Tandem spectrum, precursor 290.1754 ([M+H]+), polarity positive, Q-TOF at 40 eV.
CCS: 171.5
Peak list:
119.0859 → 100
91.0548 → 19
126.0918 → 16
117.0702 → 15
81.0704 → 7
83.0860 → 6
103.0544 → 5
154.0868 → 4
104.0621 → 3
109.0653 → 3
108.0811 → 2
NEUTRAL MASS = 289.1678
PRECURSOR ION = C17H24NO3+
FRAGMENTS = 154.0868 C8H12NO2+; 126.0918 C7H12NO+; 119.0859 C9H11+; 117.0702 C9H9+; 103.0544 C8H7+; 91.0548 C7H7+; 83.0860 C6H11+; 81.0704 C6H9+
DIAGNOSTIC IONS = 91.0548 = benzyl/tropylium
FORMULA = C17H23NO3
RDBE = 7
GROUPS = carboxylic acid; amide; benzene ring
SMILES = Cc1ccccc1C(C)NC(=O)C1CCCC(C(=O)O)C1
NAME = 3-{[1-(2-methylphenyl)ethyl]carbamoyl}cyclohexane-1-carboxylic acid
